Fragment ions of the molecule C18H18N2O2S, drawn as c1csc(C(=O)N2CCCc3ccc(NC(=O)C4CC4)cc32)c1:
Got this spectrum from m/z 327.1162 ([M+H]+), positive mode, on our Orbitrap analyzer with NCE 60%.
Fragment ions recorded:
41.0384:3 69.0332:38 95.0124:10 110.9896:100 138.0661:3 147.0550:95 147.0913:4 157.0758:4 175.0865:17 197.0709:5 225.1023:8 226.1099:5
